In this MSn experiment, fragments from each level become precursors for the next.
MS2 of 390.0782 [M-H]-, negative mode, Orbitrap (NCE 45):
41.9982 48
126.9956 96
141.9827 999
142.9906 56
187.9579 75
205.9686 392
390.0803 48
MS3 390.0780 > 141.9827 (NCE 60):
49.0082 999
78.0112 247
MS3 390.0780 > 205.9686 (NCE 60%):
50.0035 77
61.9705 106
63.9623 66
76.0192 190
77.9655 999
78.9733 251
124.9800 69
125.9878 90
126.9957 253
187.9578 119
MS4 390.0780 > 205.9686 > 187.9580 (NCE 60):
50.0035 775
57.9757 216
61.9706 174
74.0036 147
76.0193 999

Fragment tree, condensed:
C16H21ClNO6S- -(C10H16O3)-> C6H5ClNO3S- -(H2O)-> C6H3ClNO2S-
Question: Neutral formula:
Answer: C16H22ClNO6S
Question: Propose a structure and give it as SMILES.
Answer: COCC(C)Oc1ccc(Cl)cc1S(=O)(=O)NC(=O)C1CCCOC1
